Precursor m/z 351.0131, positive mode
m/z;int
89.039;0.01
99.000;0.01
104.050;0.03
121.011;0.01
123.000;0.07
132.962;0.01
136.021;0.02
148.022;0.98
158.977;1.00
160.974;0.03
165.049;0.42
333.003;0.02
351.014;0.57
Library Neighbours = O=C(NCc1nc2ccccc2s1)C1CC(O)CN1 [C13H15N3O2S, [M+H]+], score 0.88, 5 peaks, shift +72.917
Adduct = [M+H]+
Formula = C16H12Cl2N2OS
Fragments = 165.049 C8H9N2S+; 148.022 C8H6NS+; 123.000 C7H4Cl+
Smiles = c1ccc2nc(CNC(=O)Cc3c(Cl)cccc3Cl)sc2c1
Instrument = Bruker timsTOF Pro 2
Collision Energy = stepped 20/40/60 eV
Ccs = 175.3
